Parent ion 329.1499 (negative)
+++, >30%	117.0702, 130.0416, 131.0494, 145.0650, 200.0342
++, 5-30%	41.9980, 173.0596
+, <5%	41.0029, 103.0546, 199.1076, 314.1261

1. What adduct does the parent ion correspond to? [M-H]-
2. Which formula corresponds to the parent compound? C18H22N2O4
3. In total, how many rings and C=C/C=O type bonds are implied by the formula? 9
4. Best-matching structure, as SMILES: N1(CCN2C(=O)C(O)=C(C(C)=O)C2c2ccccc2)CCOCC1
5. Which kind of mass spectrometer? Orbitrap ID-X
6. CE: 60% (normalized)
